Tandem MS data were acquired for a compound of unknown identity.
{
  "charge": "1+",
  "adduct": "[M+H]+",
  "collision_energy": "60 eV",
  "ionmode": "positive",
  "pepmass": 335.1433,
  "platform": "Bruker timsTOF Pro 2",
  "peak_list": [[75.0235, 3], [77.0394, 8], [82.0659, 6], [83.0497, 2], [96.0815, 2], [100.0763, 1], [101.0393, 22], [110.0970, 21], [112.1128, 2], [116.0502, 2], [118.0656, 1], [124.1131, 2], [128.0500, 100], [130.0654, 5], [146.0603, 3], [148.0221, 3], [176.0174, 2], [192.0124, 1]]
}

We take [M+H]+, so the intact neutral weighs 335.1433 - 1.0073 = 334.1360 Da.
Within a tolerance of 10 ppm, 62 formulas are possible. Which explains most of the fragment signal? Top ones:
C15H16F2N6O +2.0 ppm, 96%
C17H22N2O3S +2.7 ppm, 100%
C15H19FN6S -4.7 ppm, 97%
Unlike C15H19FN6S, C17H22N2O3S can explain m/z 176.0174, namely as C9H6NOS+.
Consensus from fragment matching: C17H22N2O3S (+2.7 ppm error, RDBE 8).
Formulas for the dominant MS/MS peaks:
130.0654 C9H8N+, loss of C8H15NO3S
128.0500 C9H6N+, loss of C8H17NO3S
110.0970 C7H12N+, loss of C10H11NO3S
82.0659 C5H8N+, loss of C12H15NO3S
77.0394 C6H5+, loss of C11H18N2O3S; phenyl
Structure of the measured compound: [3-(propan-2-yl)-1-(quinoline-8-sulfonyl)pyrrolidin-3-yl]methanol, C17H22N2O3S, c1ccc2cccnc2c1S(=O)(=O)N1CCC(CO)(C(C)C)C1.
